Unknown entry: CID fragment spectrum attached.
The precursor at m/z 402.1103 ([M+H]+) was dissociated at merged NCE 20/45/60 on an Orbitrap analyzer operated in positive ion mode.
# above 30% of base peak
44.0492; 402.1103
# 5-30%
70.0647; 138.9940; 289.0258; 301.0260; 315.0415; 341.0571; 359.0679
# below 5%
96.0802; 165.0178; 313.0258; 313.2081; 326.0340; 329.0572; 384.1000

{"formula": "C21H20ClNO5", "name": "riviciclib", "smiles": "CN1CCC(c2c(O)cc(O)c3c(=O)cc(-c4ccccc4Cl)oc23)C1CO"}
